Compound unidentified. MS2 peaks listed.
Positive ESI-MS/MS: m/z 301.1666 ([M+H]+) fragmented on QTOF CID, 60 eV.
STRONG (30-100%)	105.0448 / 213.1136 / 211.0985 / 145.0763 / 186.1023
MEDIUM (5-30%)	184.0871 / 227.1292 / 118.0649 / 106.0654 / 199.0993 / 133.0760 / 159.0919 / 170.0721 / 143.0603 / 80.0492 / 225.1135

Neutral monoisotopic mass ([M+H]+): 301.1666 - 1.0073 = 300.1593 Da
25 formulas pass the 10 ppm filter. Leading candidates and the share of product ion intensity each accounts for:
C16H20N4O2 +2.3 ppm, 100%
C14H25N2O3P -3.2 ppm, 73%
C11H21ClN8 +5.2 ppm, 62%
C9H17FN10O +7.5 ppm, 97%
C11H18F2N8 -9.7 ppm, 77%
The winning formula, C16H20N4O2, shows a +2.3 ppm deviation and RDBE 9.
Given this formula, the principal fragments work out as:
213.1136 C12H13N4+, loss of C4H8O2
211.0985 C12H11N4+, loss of C4H10O2
186.1023 C11H12N3+, loss of C5H9NO2
145.0763 C9H9N2+, loss of C7H12N2O2
105.0448 C6H5N2+, loss of C10H16N2O2
Fragment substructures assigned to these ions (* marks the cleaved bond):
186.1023 *c1nc(-c2ccncc2)nc(C)c1C
105.0448 *c1nc(*)c(C)c(C)n1
Confirmed: Cc1nc(-c2ccncc2)nc(N2CCC(O)C(O)C2)c1C (C16H20N4O2).
